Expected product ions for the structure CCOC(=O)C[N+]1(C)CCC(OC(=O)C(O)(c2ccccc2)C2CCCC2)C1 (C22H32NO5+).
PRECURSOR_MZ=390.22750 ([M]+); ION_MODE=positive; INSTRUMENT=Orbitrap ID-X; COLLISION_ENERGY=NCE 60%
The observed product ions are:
44.04948:11 [C2H6N+]
58.06502:100 [C3H8N+]
59.04902:8 [C3H7O+]
74.05987:45 [C3H8NO+]
83.07274:5 [C5H9N+]
86.05962:2 [C4H8NO+]
91.05406:4 [C7H7+]
101.08326:3 [C5H11NO+]
102.05479:37 [C4H8NO2+]
102.09116:11 [C5H12NO+]
107.04900:2 [C7H7O+]
130.08607:43 [C6H12NO2+]
142.08611:4 [C7H12NO2+]
160.09660:92 [C7H14NO3+]
188.12787:48 [C9H18NO3+]
